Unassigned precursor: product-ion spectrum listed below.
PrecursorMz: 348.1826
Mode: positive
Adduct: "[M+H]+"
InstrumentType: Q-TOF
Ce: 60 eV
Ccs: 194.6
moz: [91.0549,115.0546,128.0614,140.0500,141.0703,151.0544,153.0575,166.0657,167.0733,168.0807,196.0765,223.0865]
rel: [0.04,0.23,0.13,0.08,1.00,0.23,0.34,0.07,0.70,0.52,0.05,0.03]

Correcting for [M+H]+, the parent compound comes out at 348.1826 - 1.0073 = 347.1753 Da.
Tolerance 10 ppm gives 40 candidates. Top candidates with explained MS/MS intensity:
C17H22FN5O2 -1.2 ppm, 95%
C20H21N5O +2.1 ppm, 96%
C18H26N3O2P -2.7 ppm, 95%
Consensus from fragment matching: C20H21N5O (+2.1 ppm error, RDBE 13).
Can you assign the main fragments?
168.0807 C12H10N+, loss of C8H12N4O
167.0733 C12H9N+, loss of C8H13N4O
166.0657 C12H8N+, loss of C8H14N4O
153.0575 C11H7N+, loss of C9H15N4O
151.0544 C12H7+, loss of C8H15N5O
The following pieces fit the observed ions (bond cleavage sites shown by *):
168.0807 *c1ccc(-c2ccccc2)nc1C
167.0733 *c1ccc(-c2ccccc2)nc1C
166.0657 *c1ccc(-c2ccccc2)nc1C
153.0575 *c1ccc(-c2ccccc2)nc1*
Solution: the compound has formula C20H21N5O and SMILES CCc1nnc2n1CCN(C(=O)c1ccc(-c3ccccc3)nc1C)C2.
